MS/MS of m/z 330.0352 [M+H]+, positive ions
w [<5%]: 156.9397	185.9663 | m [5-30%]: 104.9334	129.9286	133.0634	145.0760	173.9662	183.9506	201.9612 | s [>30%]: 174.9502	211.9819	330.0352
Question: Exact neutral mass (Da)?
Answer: 329.0276
Question: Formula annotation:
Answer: C14H12BrN5
Question: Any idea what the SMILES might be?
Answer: Brc1cnc(N2CC(n3cnc4ccccc43)C2)nc1
Question: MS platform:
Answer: Orbitrap ID-X, MSn scans merged into one pseudo-MS2
Question: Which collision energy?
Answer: NCE 20/30/40/60 merged
